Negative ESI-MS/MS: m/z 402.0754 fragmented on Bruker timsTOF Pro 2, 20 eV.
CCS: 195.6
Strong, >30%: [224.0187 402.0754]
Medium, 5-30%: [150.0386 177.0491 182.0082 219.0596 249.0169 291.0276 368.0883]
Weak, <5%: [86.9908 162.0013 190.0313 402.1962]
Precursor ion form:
[M-H]-
Monoisotopic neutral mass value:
403.0824
Interpreted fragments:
291.0276 C13H11N2O2S2-; 219.0596 C11H11N2OS-; 182.0082 C8H5FNOS-; 177.0491 C9H9N2S-; 150.0386 C8H8NS-
Calculated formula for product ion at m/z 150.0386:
C8H8NS-
Neutral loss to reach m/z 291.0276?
C6H6FN
Based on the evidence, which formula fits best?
C19H18FN3O2S2
Calculate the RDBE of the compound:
12
Notes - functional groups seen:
amide, thioether, benzene ring, thiophene, pyrimidine, aryl fluoride
Which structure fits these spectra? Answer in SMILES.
O=C(CSCc1nc2sc3c(c2c(=O)[nH]1)CCCC3)Nc1ccc(F)cc1
